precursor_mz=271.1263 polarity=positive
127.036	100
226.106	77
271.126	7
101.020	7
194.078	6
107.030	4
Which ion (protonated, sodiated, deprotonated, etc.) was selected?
[M+H]+
What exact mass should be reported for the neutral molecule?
270.1180
Candidate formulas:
C10H17F3N2O3 (-0.4 ppm), C13H16F2N2O2 (+3.8 ppm), C6H13F3N8O (+9.6 ppm); 22 CHNOPSFCl formulas within 10 ppm
State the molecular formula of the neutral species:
C13H16F2N2O2
Peak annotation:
226.106 C12H14F2NO+, 194.078 C11H10F2N+, 127.036 C7H5F2+
Molecular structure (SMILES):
COC1CC(C(N)=O)N(Cc2ccc(F)c(F)c2)C1
MS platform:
Bruker timsTOF Pro 2
Which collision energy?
stepped 20/40/60 eV
CCS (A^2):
157.6
